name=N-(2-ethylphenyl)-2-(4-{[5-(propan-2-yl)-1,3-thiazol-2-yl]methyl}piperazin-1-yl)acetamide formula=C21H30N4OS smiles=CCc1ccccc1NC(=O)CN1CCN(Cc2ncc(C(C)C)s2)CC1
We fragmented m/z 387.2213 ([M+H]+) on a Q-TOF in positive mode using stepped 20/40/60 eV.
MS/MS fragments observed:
```text
387.222		100 <C21H31N4OS+>
260.177		25 <C15H22N3O+>
238.138		15 <C12H20N3S+>
140.054		9 <C7H10NS+>
111.092		21 <C6H11N2+>
99.092		6 <C5H11N2+>
98.084		22 <C5H10N2+>
97.077		6 <C5H9N2+>
```
CCS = 201.0
